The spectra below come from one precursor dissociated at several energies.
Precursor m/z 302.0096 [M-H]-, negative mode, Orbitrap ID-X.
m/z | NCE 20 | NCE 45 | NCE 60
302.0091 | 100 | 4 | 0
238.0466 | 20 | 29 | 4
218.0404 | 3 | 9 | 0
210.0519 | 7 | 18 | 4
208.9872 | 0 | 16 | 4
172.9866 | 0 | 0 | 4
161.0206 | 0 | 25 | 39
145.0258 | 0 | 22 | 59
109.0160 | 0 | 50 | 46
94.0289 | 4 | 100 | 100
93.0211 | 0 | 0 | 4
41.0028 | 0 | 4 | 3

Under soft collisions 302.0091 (C12H7F3NO3S-) leads; under hard collisions 94.0289 (C5H4NO-) leads.
Q: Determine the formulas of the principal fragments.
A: 145.0258 C7H4F3-; 94.0289 C5H4NO-
Q: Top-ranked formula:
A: C12H8F3NO3S
Q: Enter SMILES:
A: O=S(=O)(c1cccc(C(F)(F)F)c1)c1ccc(O)cn1
